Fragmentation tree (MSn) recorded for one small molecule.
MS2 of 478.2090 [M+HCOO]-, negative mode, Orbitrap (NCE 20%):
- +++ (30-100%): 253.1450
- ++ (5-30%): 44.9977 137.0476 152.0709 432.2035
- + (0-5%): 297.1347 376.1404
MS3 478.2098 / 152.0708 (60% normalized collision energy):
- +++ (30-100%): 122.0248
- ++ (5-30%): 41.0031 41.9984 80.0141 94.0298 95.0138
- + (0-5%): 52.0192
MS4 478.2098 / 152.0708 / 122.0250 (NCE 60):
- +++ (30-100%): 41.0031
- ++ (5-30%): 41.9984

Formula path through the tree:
C25H28N5O5-, minus C17H18N4O3 gives C8H10NO2-, minus C2H6 gives C6H4NO2-
Formula	C24H27N5O3
Smiles	COc1ccc(NC(=O)Nc2cccc(-c3ccc(N4CCCCC4)nn3)c2)c(OC)c1
Name	3-(2,4-DIMETHOXYPHENYL)-1-{3-[6-(PIPERIDIN-1-YL)PYRIDAZIN-3-YL]PHENYL}UREA
